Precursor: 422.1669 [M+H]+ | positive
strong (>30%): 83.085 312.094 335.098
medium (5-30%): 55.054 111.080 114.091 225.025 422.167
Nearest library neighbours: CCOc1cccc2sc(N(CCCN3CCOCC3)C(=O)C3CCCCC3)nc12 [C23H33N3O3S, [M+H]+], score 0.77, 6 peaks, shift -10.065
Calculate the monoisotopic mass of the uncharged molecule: 421.1591
Formulas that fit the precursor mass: C21H28ClN3O2S (+1.3 ppm), C12H29Cl2N7O5 (-2.6 ppm), C15H29F2NO8S (+3.4 ppm), C15H30ClF2N3O4S (-4.1 ppm); 81 CHNOPSFCl formulas within 5 ppm
Empirical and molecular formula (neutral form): C21H28ClN3O2S
Annotate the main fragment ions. 335.098 C17H20ClN2OS+; 312.094 C14H19ClN3OS+; 225.025 C10H10ClN2S+; 114.091 C6H12NO+; 111.080 C7H11O+; 83.085 C6H11+; 55.054 C4H7+
Deduced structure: Cc1c(Cl)ccc2sc(N(CCN3CCOCC3)C(=O)C3CCCCC3)nc12
Instrument: Orbitrap ID-X
Which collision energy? NCE 30%
